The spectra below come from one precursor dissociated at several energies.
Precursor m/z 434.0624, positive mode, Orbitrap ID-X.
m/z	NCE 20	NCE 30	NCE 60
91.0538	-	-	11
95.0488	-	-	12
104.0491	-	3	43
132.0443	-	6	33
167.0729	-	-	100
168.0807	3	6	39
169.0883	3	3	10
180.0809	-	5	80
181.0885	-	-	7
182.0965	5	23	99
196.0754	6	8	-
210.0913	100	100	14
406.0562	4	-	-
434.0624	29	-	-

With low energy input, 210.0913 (C14H12NO+) is the prominent product ion; with high energy input, 167.0729 (C12H9N+) is.
Adduct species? [M+H]+. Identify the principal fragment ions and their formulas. 210.0913 C14H12NO+, 182.0965 C13H12N+, 180.0809 C13H10N+, 169.0883 C12H11N+, 168.0807 C12H10N+, 167.0729 C12H9N+, 132.0443 C8H6NO+, 104.0491 C7H6N+. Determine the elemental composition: C21H16BrN5O. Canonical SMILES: c1ccccc1N(C(=O)Cn1nnnc1-c1ccc(Br)cc1)c1ccccc1. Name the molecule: 2-[5-(4-bromophenyl)-1H-tetraazol-1-yl]-N,N-diphenylacetamide.
